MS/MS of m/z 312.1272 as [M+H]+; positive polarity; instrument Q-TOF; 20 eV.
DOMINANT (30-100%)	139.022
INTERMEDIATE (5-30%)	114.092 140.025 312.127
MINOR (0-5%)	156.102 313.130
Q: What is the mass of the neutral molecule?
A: 311.1191
Q: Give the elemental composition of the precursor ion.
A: C15H22NO4S+
Q: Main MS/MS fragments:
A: 139.022 C7H7OS+, 114.092 C6H12NO+
Q: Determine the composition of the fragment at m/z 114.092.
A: C6H12NO+
Q: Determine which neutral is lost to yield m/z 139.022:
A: C8H15NO3
Q: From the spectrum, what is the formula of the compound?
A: C15H21NO4S
Q: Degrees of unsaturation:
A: 6
Q: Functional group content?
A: carboxylic acid, amide, thiophene
Q: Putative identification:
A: 3-[1-(2,5-dimethylthiophen-3-yl)-N-[(oxolan-2-yl)methyl]formamido]propanoic acid
Q: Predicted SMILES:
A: Cc1cc(C(=O)N(CCC(=O)O)CC2CCCO2)c(C)s1
